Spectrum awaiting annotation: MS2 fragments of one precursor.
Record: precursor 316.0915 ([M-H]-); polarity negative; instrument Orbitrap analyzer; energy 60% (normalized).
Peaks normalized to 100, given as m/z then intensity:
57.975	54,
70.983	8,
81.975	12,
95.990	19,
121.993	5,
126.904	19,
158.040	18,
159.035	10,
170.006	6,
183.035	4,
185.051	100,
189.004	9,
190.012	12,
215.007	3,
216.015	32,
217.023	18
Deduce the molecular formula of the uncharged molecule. C16H16FN3OS. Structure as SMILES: C(=O)(NC(C)(C)C)c1csc2nc(-c3ccc(F)cc3)cn12.
